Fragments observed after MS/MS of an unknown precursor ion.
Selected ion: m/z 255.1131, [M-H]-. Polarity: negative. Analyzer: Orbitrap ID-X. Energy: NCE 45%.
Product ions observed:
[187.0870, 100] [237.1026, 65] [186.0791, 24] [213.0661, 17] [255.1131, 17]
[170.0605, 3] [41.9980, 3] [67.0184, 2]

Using [M-H]-, the arithmetic 255.1131 + 1.0073 gives 256.1204 Da for M.
Formula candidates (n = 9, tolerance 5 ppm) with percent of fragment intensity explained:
C15H16N2O2 -3.1 ppm, 100%
C6H18FN6O2P -3.6 ppm, 89%
C7H18ClFN6O -4.3 ppm, 88%
Fragment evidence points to C15H16N2O2; deviation -3.1 ppm, 9 rings plus double bonds.
Which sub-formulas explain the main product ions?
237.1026 C15H13N2O-, loss of water (H2O)
213.0661 C12H9N2O2-, loss of C3H6
187.0870 C11H11N2O-, loss of C4H4O
186.0791 C11H10N2O-, loss of C4H5O
170.0605 C11H8NO-, loss of C4H7NO
Final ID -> Cc1cc2[nH]c(=O)cc(C)c2cc1NC(=O)C1CC1 | C15H16N2O2
